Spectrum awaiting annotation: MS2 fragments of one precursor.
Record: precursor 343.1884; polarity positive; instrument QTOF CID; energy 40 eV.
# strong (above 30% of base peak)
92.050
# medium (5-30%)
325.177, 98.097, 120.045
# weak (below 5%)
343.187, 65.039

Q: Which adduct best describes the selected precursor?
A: [M+H]+
Q: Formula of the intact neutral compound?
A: C17H22N6O2
Q: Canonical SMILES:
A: Cc1cccc(C(=O)Nc2ncn(CC(=O)N3CCCCCC3)n2)n1
